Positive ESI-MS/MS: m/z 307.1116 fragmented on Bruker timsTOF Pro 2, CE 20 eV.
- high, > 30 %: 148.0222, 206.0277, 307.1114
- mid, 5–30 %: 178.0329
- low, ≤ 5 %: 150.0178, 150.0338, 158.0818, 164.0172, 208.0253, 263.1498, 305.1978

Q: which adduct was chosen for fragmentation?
[M+H]+
Formula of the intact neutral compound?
C15H18N2O3S
State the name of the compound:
2-[(1,3-benzothiazol-2-yl)methoxy]-1-(3-methylmorpholin-4-yl)ethan-1-one
Structure, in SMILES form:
CC1COCCN1C(=O)COCc1nc2ccccc2s1
